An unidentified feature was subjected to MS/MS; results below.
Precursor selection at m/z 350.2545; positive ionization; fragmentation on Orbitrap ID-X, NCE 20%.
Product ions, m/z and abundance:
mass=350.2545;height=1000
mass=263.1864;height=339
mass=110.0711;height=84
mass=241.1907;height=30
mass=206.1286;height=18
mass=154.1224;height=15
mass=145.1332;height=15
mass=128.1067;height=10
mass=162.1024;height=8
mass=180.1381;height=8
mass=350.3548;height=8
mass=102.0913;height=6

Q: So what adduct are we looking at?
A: [M+H]+
Q: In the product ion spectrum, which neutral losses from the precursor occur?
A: C4H9NO (morpholine) to 263.1864
Q: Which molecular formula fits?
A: C18H31N5O2
Q: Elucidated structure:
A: CC1Nc2ccnn2C(C)C1CCC(=O)NCC(C)N1CCOCC1
